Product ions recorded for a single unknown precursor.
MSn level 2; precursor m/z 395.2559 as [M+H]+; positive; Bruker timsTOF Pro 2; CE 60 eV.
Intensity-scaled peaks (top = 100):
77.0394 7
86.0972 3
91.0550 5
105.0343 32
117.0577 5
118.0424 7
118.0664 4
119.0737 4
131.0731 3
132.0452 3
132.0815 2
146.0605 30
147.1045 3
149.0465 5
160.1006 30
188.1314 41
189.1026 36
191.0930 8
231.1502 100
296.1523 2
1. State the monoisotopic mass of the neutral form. 394.2481
2. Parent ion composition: C22H31N6O+
3. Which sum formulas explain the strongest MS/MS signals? 231.1502 C14H19N2O+; 189.1026 C11H13N2O+; 188.1314 C12H16N2+; 160.1006 C10H12N2+; 105.0343 C7H5O+
4. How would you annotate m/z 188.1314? C12H16N2+
5. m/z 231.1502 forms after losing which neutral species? C8H12N4
6. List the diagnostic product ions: 105.0343 = benzoyl, 77.0394 = phenyl
7. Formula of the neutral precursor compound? C22H30N6O
8. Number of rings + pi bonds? 11
9. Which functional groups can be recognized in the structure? amide; tertiary amine; aniline nitrogen; benzene ring; piperazine; pyrrolidine; pyrimidine
10. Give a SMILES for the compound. CC(C)N1CCN(c2ccc(C(=O)Nc3cncnc3N3CCCC3)cc2)CC1
